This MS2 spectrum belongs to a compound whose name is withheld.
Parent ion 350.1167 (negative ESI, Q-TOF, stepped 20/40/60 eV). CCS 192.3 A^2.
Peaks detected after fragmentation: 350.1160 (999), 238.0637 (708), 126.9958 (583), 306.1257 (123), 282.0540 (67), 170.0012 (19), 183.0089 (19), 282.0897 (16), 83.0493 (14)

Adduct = [M-H]-
Formula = C18H22ClNO4
Smiles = O=C(O)C1CCCN(C(=O)c2cc(Cl)ccc2OC2CCCC2)C1
